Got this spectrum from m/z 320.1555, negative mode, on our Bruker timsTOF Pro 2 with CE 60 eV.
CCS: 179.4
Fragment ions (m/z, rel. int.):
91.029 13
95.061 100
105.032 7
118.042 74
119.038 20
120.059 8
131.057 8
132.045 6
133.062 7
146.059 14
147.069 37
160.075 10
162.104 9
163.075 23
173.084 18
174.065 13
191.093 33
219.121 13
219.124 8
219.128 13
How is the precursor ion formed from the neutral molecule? [M-H]-
What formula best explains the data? C15H23N5OS
Which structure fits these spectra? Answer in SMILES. C1(c2cnn(CC)c2)OCCCC1Nc1nc(C(C)C)ns1
